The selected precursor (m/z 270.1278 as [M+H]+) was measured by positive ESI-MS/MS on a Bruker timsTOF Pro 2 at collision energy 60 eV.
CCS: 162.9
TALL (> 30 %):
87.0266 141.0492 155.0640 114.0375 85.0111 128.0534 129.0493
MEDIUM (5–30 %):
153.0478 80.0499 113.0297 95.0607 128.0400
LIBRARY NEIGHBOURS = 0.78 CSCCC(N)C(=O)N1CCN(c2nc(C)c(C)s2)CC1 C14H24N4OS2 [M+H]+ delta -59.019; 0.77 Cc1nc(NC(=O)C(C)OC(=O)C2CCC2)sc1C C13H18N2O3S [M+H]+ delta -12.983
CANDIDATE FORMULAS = C9H20FN3O3S (-1.6 ppm), C12H19N3O2S (+2.7 ppm), C11H24ClNO2S (-4.1 ppm), C11H21ClFNO3 (+4.2 ppm), C9H23N3O2S2 (-9.8 ppm); 19 CHNOPSFCl formulas within 10 ppm
FORMULA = C12H19N3O2S
FRAGMENTS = 155.0640 C7H11N2S+, 141.0492 C6H9N2S+, 114.0375 C5H8NS+
SMILES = COC(=O)CN1CCN(c2nc(C)c(C)s2)CC1
